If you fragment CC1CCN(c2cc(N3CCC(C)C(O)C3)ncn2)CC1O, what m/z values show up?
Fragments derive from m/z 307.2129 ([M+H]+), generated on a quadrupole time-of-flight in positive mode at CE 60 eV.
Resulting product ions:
HIGH (over 30%): m/z 175.0994 221.1408 246.1484 261.1718
MID (5 to 30%): m/z 98.0972 215.1302 245.1408 247.1556
